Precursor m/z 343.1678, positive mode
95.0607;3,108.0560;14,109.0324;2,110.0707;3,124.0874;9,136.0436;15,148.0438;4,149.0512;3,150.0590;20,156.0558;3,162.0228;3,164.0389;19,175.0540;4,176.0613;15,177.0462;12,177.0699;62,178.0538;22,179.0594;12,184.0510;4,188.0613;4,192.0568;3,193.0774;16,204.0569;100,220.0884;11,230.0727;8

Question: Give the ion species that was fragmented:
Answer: [M+H]+
Question: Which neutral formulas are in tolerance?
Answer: C17H19FN6O (+0.3 ppm), C13H24F2N2O6 (+0.8 ppm), C16H23FN2O5 (+4.2 ppm), C9H20F2N8O4 (+8.7 ppm), C11H26N4O6S (+9.4 ppm); 55 CHNOPSFCl formulas within 10 ppm
Question: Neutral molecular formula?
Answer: C17H19FN6O
Question: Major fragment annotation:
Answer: 204.0569 C10H7FN3O+; 176.0613 C9H7FN3+; 150.0590 C8H7FN2+; 136.0436 C7H5FN2+; 108.0560 C5H6N3+
Question: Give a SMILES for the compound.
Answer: COc1cc2c(N3CCN(c4cc(C)[nH]n4)CC3)ncnc2cc1F
Question: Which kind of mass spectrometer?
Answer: Bruker timsTOF Pro 2
Question: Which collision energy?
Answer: 60 eV
Question: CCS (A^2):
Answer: 182.6
